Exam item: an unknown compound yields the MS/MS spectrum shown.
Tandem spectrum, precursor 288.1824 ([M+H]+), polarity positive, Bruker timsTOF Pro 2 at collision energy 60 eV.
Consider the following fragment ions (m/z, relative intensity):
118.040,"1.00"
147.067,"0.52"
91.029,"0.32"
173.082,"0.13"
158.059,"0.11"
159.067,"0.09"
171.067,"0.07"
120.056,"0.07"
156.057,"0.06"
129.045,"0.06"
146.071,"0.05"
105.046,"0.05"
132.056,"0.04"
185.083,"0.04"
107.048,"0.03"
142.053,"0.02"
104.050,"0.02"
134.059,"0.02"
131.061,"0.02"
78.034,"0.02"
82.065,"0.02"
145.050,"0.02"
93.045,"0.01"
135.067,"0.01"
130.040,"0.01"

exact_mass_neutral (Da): 287.1746. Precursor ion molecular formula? C15H22N5O+. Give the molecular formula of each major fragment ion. 147.067 C7H7N4+, 118.040 C6H4N3+, 91.029 C5H3N2+. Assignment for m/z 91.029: C5H3N2+. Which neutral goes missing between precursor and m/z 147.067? C8H15NO. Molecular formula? C15H21N5O. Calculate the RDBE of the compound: 8. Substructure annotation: alcohol; tertiary amine; aniline nitrogen; nitrile; pyridine; piperidine; pyrrolidine. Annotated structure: C1CC(O)CN1C1CCN(c2ccc(C#N)c(N)n2)CC1.
